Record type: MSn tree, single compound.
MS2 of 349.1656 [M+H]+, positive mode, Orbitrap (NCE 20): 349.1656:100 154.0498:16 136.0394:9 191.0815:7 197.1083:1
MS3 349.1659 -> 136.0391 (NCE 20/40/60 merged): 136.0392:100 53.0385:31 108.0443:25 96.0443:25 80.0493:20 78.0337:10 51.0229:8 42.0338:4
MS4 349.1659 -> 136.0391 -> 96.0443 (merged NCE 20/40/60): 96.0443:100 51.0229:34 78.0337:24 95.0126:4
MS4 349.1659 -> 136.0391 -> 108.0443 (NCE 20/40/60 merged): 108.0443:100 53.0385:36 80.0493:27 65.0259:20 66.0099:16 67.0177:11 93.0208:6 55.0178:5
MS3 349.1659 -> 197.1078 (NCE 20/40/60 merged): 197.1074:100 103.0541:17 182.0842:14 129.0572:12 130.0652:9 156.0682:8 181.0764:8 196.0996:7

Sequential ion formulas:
C20H21N4O2+ -(C13H15N3)-> C7H6NO2+ -(C2O)-> C5H6NO+
C20H21N4O2+ -(C13H15N3)-> C7H6NO2+ -(CO)-> C6H6NO+
C20H21N4O2+ -(C7H8N2O2)-> C13H13N2+
{"formula": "C20H20N4O2", "smiles": "Cn1cccc(C(=O)N2CC(n3c(C4CC4)nc4ccccc43)C2)c1=O"}
